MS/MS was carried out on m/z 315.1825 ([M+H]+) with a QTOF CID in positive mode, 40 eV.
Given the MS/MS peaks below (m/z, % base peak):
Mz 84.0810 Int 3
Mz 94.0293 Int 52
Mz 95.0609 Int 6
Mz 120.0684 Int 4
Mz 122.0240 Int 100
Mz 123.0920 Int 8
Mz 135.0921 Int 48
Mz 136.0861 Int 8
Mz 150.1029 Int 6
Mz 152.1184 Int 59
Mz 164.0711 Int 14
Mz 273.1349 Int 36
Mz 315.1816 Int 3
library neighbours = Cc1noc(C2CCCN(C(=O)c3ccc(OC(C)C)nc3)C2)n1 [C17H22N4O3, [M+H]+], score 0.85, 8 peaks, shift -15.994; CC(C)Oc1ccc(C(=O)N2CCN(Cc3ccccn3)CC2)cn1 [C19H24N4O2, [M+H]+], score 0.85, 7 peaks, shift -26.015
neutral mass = 314.1743
formula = C17H22N4O2
diagnostic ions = 84.0810 = tetrahydropyridinium (piperidine type)
smiles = CC(C)Oc1cncc(C(=O)N2CCCC(c3ncc[nH]3)C2)c1
name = 3-[3-(1H-imidazol-2-yl)piperidine-1-carbonyl]-5-(propan-2-yloxy)pyridine
